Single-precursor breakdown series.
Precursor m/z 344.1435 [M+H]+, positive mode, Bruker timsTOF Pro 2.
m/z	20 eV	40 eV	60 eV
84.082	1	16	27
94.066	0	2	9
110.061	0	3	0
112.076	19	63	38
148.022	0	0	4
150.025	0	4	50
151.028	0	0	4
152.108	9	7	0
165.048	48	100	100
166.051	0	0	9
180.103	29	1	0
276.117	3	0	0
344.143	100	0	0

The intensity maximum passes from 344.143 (C18H22N3O2S+) at low energy to 165.048 (C8H9N2S+) at high energy.
fragments: 180.103 C10H14NO2+, 165.048 C8H9N2S+, 150.025 C7H6N2S+, 112.076 C6H10NO+, 84.082 C5H10N+
formula: C18H21N3O2S
smiles: Cn1c(=NC(=O)C2CCN(C(=O)C3CC3)CC2)sc2ccccc21
